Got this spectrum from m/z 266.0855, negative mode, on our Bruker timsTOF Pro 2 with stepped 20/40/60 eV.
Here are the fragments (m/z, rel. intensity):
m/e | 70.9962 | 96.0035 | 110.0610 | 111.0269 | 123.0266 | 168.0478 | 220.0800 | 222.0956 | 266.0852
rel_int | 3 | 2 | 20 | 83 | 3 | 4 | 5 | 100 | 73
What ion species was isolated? [M-H]-
Formula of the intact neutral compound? C13H17NO3S
Which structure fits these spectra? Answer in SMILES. Cc1cc(C(=O)N2CCCCC2C(=O)O)sc1C
Putative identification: (2R)-1-(4,5-dimethylthiophene-2-carbonyl)piperidine-2-carboxylic acid
